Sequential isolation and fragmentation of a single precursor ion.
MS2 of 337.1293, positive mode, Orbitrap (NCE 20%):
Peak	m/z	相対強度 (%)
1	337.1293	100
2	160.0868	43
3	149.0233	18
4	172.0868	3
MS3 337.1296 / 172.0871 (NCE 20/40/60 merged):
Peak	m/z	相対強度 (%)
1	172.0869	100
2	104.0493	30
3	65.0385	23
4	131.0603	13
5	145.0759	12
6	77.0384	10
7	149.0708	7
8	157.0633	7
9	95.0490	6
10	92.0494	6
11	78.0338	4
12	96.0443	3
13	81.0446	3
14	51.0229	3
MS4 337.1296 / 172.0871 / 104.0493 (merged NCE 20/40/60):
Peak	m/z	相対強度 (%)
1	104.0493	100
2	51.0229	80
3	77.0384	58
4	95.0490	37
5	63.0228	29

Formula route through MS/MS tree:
C18H17N4O3+, minus C8H7NO3 gives C10H10N3+, minus C3H4N2 gives C7H6N+
Question: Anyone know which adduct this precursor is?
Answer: [M+H]+
Question: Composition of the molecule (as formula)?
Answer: C18H16N4O3
Question: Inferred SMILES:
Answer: c1cc2c(cc1C(=O)N1CCc3c(cnc4cc(C)nn34)C1)OCO2
